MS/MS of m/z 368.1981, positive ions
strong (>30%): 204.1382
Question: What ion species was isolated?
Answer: [M+H]+
Question: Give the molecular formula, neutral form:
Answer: C21H25N3O3
Question: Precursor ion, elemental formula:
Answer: C21H26N3O3+
Question: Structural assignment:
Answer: O=C(CC1(Cn2cccc2)CCCCC1)Nc1ccc2c(c1)OCC(=O)N2
Question: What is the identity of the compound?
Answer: N-(3-oxo-3,4-dihydro-2H-1,4-benzoxazin-7-yl)-2-[1-(1H-pyrrol-1-ylmethyl)cyclohexyl]acetamide
Question: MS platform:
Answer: Orbitrap ID-X
Question: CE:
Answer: NCE 20%
